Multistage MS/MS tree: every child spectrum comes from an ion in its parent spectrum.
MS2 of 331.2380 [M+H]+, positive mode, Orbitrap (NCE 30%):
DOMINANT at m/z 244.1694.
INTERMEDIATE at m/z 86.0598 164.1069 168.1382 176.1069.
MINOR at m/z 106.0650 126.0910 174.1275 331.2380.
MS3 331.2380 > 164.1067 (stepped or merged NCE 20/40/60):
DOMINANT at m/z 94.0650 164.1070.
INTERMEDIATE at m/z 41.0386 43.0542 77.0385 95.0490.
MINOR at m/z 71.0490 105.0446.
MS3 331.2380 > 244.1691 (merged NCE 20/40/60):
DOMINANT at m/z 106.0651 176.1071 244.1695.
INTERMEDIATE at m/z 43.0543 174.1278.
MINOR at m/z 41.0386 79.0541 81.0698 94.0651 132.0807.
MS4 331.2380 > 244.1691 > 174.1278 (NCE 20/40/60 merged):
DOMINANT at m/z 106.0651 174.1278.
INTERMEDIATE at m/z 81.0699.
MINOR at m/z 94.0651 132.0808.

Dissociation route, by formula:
C20H31N2O2+ -(C10H17NO)-> C10H14NO+
C20H31N2O2+ -(C4H9NO)-> C16H22NO+ -(C4H6O)-> C12H16N+
{"formula": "C20H30N2O2", "smiles": "C1CCCCC1(C(=O)NC(C)C)c1ccc(NC(=O)C(C)C)cc1"}
